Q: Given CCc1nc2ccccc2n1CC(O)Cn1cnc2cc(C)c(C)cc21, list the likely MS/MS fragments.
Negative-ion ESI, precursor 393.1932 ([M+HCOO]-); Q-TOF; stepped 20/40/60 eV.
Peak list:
[145.076 <100> [C9H9N2-]  187.087 <16> [C11H11N2O-]  393.195 <14>  303.081 <5>  157.075 <3> [C10H9N2-]]
CCS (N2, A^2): 195.8
